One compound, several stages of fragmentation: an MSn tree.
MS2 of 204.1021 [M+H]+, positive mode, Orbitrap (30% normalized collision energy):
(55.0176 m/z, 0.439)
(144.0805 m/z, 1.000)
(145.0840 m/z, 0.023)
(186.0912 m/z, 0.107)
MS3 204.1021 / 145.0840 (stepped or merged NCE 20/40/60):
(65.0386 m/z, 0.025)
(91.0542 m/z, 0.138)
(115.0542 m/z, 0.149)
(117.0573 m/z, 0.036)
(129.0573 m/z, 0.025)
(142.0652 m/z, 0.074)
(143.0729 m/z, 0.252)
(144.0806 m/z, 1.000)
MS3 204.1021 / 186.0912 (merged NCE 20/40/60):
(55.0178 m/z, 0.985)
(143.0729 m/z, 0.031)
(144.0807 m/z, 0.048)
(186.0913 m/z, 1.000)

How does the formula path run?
C12H14NO2+, minus H2O gives C12H12NO+
FORMULA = C12H13NO2
SMILES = Cc1cccc2[nH]cc(CCC(=O)O)c12
NAME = 3-(4-methyl-1H-indol-3-yl)propanoic acid
